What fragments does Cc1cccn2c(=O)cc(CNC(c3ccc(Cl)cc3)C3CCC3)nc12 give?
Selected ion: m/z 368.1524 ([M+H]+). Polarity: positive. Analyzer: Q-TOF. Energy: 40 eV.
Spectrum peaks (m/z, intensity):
125.016 | 100; 145.077 | 2; 161.071 | 7; 173.072 | 8; 179.063 | 5; 190.099 | 28
